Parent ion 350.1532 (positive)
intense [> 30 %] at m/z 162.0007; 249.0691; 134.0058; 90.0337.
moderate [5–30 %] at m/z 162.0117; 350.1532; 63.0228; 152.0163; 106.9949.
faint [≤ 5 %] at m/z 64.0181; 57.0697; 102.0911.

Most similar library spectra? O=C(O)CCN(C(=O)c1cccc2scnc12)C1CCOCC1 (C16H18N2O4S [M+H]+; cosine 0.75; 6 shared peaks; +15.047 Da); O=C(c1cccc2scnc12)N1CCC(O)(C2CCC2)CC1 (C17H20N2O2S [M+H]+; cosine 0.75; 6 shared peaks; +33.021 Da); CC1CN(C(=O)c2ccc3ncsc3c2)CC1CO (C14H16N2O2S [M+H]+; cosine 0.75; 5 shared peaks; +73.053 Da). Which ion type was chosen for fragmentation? [M+H]+. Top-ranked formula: C17H23N3O3S. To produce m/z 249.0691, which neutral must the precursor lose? C5H11NO. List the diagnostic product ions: 57.0697 = butyl cation. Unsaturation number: 8. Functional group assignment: amide, aniline nitrogen, benzene ring, morpholine. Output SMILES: CC(C)(C)C(=O)NC(=S)Nc1ccc(C(=O)N2CCOCC2)cc1. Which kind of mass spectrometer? Orbitrap ID-X, MSn scans merged into one pseudo-MS2. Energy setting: NCE 20/30/40/60 merged.
